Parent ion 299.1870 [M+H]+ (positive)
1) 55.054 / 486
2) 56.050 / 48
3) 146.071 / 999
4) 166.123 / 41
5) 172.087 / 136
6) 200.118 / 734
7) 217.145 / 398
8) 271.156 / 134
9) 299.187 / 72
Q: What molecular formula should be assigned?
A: C17H22N4O
Q: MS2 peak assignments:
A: 271.156 C15H19N4O+, 217.145 C12H17N4+, 200.118 C12H14N3+, 172.087 C10H10N3+, 166.123 C10H16NO+, 146.071 C8H8N3+, 56.050 C3H6N+, 55.054 C4H7+
Q: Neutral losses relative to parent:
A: C2H4 (ethylene) to 271.156
Q: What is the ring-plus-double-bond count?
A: 9
Q: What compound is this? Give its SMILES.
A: O=C(NC1CCN(c2nc3ccccc3[nH]2)CC1)C1CCC1
Q: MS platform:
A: Orbitrap ID-X
Q: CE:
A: NCE 45%
